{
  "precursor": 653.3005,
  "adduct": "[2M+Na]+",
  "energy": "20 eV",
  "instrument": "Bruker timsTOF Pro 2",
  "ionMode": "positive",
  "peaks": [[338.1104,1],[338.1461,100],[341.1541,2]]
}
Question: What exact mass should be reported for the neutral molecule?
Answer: 315.1558
Question: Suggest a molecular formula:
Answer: C15H20F3N3O
